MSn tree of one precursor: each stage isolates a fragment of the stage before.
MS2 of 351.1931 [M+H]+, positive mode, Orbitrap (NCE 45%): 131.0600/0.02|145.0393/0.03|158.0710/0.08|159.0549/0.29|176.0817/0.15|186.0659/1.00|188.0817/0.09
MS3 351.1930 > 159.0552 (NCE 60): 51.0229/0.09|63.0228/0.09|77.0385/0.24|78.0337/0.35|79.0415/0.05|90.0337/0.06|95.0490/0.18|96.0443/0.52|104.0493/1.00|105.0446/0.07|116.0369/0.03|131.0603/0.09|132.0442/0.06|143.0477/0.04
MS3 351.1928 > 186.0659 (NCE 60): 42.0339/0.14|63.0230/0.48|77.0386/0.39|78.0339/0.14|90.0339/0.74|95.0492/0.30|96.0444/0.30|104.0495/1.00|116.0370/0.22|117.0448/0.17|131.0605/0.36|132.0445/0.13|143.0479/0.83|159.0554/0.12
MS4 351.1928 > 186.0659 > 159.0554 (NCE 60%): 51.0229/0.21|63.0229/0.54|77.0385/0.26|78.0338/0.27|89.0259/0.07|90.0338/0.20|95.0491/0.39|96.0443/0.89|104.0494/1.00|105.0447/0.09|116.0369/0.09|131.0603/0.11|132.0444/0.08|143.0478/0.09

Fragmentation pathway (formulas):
C19H23N6O+ -(C10H16N4)-> C9H7N2O+
C19H23N6O+ -(C9H15N3)-> C10H8N3O+ -(CHN)-> C9H7N2O+
Which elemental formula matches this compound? C19H22N6O
Putative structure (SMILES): Cn1cc(-c2ncccc2C(=O)N2CCC(c3ccnn3C)CC2)cn1
Name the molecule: 2-(1-methyl-1H-pyrazol-4-yl)-3-[4-(1-methyl-1H-pyrazol-5-yl)piperidine-1-carbonyl]pyridine
